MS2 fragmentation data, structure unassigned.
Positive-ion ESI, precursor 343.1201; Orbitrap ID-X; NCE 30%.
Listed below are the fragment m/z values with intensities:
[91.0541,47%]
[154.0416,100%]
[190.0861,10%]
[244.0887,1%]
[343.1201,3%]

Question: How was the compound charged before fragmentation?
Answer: [M+H]+
Question: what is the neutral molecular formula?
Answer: C19H19ClN2O2
Question: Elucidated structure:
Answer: Cc1c(Cl)cccc1N1CC(C(=O)NCc2ccccc2)CC1=O
